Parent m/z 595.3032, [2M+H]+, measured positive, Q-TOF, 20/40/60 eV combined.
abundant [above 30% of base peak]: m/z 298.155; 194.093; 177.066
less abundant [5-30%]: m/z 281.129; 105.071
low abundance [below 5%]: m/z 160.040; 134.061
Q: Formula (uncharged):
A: C17H19N3O2
Q: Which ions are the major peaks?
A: 298.155 C17H20N3O2+; 194.093 C9H12N3O2+; 177.066 C9H9N2O2+
Q: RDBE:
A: 10
Q: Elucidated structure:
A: CC(NC(=O)NCc1cccc(C(N)=O)c1)c1ccccc1
